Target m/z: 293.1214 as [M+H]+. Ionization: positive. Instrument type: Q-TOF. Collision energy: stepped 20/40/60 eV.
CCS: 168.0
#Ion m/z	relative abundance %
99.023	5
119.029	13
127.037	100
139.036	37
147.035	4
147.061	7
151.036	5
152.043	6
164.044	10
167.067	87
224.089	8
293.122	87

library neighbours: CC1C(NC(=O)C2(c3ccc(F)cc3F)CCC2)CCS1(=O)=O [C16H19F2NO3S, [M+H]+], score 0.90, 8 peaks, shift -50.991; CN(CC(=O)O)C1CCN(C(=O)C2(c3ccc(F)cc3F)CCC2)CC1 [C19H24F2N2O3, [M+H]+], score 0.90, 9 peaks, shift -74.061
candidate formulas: C6H16ClF3N8 (+0.9 ppm), C14H14F2N4O (+1.9 ppm), C16H20O3S (+2.8 ppm), C14H22F2S2 (+3.5 ppm), C10H20ClF3N2O2 (-8.3 ppm); 30 CHNOPSFCl formulas within 10 ppm
formula: C14H14F2N4O
fragments: 167.067 C10H9F2+, 164.044 C10H6F2+, 139.036 C8H5F2+, 127.037 C7H5F2+, 119.029 C8H4F+
groups: amide, benzene ring, aryl fluoride
smiles: O=C(Cn1ccnn1)NCC1(c2ccc(F)cc2F)CC1
